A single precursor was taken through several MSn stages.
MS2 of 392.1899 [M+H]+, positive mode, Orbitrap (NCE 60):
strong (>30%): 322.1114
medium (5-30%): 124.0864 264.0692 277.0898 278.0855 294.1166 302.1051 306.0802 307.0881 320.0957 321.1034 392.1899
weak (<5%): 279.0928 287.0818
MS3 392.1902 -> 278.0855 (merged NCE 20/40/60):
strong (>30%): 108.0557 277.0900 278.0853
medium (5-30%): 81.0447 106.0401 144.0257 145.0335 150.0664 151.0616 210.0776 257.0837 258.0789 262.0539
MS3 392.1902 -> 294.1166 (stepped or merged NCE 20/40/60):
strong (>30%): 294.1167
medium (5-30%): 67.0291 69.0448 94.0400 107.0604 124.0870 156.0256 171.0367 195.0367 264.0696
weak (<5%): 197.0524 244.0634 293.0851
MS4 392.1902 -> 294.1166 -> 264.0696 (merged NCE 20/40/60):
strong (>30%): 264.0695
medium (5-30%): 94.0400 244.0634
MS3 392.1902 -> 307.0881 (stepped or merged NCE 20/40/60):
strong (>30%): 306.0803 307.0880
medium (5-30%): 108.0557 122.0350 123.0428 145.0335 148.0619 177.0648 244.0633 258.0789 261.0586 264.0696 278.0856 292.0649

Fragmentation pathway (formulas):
C19H24F2N5O2+ -(C7H14O)-> C12H10F2N5O+
C19H24F2N5O2+ -(C6H10O)-> C13H14F2N5O+ -(C2H6)-> C11H8F2N5O+
What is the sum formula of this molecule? C19H23F2N5O2
What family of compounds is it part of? Organoheterocyclic compounds / Pteridines and derivatives
Report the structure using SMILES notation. CC(C)CCN1c2nc(Nc3cc(F)c(O)c(F)c3)ncc2N(C)C(=O)C1C
What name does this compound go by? BI-D1870
